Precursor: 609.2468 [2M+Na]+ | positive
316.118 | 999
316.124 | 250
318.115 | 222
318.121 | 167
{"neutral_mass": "293.1295", "formula": "C15H20ClN3O", "fragments": "316.118 C15H20ClN3NaO+", "instrument": "Bruker timsTOF Pro 2", "collision_energy": "20 eV", "ccs": "247.2"}
